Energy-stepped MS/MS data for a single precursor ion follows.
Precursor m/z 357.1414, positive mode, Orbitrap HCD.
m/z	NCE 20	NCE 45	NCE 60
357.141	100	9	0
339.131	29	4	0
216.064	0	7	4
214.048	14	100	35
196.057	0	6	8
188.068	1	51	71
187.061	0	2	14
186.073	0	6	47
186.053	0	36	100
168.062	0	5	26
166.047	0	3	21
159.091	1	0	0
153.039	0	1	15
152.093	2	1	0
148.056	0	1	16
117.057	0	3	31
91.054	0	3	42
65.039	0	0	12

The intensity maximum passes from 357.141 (C17H20F3N2O3+) at low energy to 186.053 (C9H7F3N+) at high energy.
{"adduct": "[M+H]+", "formula": "C17H19F3N2O3", "smiles": "O=C(O)CC1CCCN(C(=O)c2cc(C3CC3)nc(C(F)(F)F)c2)C1", "name": "2-{1-[2-cyclopropyl-6-(trifluoromethyl)pyridine-4-carbonyl]piperidin-3-yl}acetic acid"}
